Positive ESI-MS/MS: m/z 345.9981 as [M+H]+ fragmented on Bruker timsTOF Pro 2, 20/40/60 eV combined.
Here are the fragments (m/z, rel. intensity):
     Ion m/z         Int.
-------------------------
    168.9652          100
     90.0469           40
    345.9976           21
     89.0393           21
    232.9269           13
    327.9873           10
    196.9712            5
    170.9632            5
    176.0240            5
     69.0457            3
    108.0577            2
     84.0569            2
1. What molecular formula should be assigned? C10H12BrN5O2S
2. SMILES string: c1(Br)cccc(S(=O)(=O)NCc2nnn(C)n2)c1C
